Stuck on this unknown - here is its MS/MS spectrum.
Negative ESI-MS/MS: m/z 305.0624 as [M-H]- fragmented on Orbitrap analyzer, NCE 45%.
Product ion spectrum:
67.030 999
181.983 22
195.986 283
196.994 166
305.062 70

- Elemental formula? C14H15ClN4S
- Annotated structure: Cc1cc(Cl)cc2sc(NCCCn3ccnc3)nc12
